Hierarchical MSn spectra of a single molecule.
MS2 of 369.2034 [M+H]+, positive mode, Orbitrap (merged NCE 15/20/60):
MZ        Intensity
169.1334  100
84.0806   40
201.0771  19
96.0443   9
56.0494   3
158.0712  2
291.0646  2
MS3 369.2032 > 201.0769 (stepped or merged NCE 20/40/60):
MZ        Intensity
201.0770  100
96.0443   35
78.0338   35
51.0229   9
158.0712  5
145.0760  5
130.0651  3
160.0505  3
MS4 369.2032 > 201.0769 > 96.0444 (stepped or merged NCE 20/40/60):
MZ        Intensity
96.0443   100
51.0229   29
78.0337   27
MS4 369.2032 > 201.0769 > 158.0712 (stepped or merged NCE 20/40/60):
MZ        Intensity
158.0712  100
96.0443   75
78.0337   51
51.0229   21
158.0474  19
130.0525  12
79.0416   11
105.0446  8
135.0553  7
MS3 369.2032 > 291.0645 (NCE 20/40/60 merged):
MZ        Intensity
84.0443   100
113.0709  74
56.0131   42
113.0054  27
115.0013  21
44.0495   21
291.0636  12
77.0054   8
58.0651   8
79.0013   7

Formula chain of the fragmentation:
C19H25N6O2+ -(C9H16N2O)-> C10H9N4O+ -(C5H3N3)-> C5H6NO+
C19H25N6O2+ -(C9H16N2O)-> C10H9N4O+ -(CHNO)-> C9H8N3+
Molecular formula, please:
C19H24N6O2
Structure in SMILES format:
Cc1cc(NC(=O)N2CCCC(N3CCCC3=O)C2)n(-c2ccccn2)n1
